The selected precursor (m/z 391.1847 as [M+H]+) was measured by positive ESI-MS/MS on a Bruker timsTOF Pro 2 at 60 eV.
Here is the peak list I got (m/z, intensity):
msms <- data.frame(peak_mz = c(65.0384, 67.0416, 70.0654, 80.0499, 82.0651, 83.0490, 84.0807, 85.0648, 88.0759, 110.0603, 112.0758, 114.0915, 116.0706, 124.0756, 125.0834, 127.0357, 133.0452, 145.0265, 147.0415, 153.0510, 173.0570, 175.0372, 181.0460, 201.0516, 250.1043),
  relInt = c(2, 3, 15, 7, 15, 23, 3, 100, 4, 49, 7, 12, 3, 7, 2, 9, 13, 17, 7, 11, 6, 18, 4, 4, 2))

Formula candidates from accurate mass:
C20H29ClF2O3 (+0.2 ppm), C18H25F3N2O4 (+2.0 ppm), C23H31ClOS (-2.5 ppm), C15H32ClFN2O4S (+4.8 ppm), C15H27ClF4N4O (-9.0 ppm); 102 CHNOPSFCl formulas within 10 ppm
Elemental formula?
C18H25F3N2O4
Annotated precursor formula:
C18H26F3N2O4+
Give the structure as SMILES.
COC1(C(=O)N(C)CC(O)COc2ccc(C(F)(F)F)cc2)CCNCC1
